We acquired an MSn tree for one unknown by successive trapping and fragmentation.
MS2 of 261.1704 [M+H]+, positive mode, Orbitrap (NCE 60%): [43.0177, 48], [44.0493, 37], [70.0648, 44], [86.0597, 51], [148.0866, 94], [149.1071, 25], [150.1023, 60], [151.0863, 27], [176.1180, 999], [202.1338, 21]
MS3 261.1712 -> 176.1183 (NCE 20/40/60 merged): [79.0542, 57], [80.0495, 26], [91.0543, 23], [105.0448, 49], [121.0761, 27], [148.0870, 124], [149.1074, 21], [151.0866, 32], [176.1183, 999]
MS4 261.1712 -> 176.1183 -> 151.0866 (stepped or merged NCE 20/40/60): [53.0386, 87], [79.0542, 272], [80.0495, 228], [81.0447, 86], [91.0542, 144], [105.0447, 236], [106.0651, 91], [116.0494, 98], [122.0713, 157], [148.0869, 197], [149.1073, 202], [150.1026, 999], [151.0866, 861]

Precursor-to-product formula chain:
C14H21N4O+ -(C4H7NO)-> C10H14N3+
What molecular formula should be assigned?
C14H20N4O
Inferred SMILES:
CC(=O)N1CCN(c2ncc3c(n2)CCCC3)CC1
What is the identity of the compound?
1-[4-(5,6,7,8-tetrahydroquinazolin-2-yl)piperazin-1-yl]ethan-1-one
